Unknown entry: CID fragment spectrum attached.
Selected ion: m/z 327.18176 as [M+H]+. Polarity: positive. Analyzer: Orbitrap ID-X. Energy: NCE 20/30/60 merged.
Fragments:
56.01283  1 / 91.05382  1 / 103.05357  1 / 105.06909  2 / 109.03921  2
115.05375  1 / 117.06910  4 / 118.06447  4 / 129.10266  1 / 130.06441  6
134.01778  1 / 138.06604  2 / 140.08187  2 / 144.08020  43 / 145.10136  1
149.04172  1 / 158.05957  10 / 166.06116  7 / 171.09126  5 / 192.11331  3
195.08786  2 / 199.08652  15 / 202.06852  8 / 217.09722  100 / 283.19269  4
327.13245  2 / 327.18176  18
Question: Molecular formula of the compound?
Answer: C18H22N4O2
Question: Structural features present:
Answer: amide, lactam, benzene ring, piperazine, imidazole
Question: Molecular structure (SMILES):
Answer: Cc1cccc(-c2nc(C(=O)N3CC(=O)N(C)C(C)C3)c(C)[nH]2)c1
